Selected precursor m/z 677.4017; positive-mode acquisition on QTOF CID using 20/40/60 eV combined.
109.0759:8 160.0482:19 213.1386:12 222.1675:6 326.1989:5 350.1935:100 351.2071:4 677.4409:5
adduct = [2M+Na]+
formula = C18H25N5O
smiles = O=C(NCc1cc(C)n[nH]1)NCC1CN(C)CC1c1ccccc1
